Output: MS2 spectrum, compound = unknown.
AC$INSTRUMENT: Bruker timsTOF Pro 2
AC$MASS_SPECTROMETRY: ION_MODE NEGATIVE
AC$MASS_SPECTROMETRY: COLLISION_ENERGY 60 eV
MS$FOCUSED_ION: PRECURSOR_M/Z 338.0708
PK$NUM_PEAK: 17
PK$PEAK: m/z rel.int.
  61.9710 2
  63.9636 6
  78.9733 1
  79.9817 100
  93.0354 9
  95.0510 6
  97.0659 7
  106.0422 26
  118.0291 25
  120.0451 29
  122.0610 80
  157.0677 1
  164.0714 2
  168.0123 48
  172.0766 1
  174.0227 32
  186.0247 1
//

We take [M-H]-, so the intact neutral weighs 338.0708 + 1.0073 = 339.0781 Da.
Mass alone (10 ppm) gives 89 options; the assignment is C15H17NO6S, error +1.2 ppm, RDBE 8.
Interpreting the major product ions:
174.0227 C6H8NO3S-, loss of C9H8O3
168.0123 C7H6NO2S-, loss of C8H10O4
122.0610 C7H8NO-, loss of C8H8O5S
120.0451 C7H6NO-, loss of C8H10O5S
79.9817 H2NO2S-, loss of C15H14O4
The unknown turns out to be 2-{3-[(2,5-dimethylfuran-3-sulfonamido)methyl]phenoxy}acetic acid; its formula is C15H17NO6S and its SMILES is Cc1cc(S(=O)(=O)NCc2cccc(OCC(=O)O)c2)c(C)o1.
